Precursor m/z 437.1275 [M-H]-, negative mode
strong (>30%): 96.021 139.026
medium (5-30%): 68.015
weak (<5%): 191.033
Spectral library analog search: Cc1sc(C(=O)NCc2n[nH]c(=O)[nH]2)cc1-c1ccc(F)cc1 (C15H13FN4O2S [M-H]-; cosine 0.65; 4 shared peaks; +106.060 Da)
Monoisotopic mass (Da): 438.1338
Best-fit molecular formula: C19H24Cl2N6O2
Top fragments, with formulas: 139.026 C4H3N4O2-, 96.021 C3H2N3O-, 68.015 C3H2NO-
Which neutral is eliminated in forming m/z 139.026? C15H20Cl2N2
Moieties: tertiary amine; urea; benzene ring; piperidine; pyrrolidine; aryl chloride
Structural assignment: C(=O)(NCc1n[nH]c(=O)[nH]1)N1CCCC2(CCN(Cc3ccc(Cl)c(Cl)c3)C2)C1
Which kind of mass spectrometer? Bruker timsTOF Pro 2
Energy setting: 60 eV
Collision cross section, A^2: 202.4
